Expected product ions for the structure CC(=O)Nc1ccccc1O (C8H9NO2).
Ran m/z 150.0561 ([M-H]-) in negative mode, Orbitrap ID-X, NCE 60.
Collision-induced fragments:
**over 30%** 107.0372 [C6H5NO-]; 108.0451 [C6H6NO-]
**up to 5%** 91.0185 [C6H3O-]
